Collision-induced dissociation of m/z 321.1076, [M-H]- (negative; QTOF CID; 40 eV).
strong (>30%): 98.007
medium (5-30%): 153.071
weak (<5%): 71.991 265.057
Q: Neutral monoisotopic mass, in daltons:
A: 322.1140
Q: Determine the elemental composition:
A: C19H18N2OS
Q: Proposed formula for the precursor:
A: C19H17N2OS-
Q: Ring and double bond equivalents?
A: 12
Q: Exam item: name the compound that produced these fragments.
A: N-(1-{[1,1'-biphenyl]-4-yl}ethyl)-3-methyl-1,2-thiazole-4-carboxamide
Q: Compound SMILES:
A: Cc1nscc1C(=O)NC(C)c1ccc(-c2ccccc2)cc1
